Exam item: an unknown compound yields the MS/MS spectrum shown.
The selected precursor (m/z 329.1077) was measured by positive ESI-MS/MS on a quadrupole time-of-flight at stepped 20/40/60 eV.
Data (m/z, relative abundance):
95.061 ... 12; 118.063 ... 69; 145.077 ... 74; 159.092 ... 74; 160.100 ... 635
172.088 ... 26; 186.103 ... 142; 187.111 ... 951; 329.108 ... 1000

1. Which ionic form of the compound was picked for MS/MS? [M+H]+
2. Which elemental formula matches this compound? C16H16N4O2S
3. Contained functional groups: aniline nitrogen, sulfonamide, benzene ring, pyridine, imidazole
4. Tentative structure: c1ccc(S(=O)(=O)Nc2cccc(-c3nc(C)c(C)[nH]3)c2)cn1
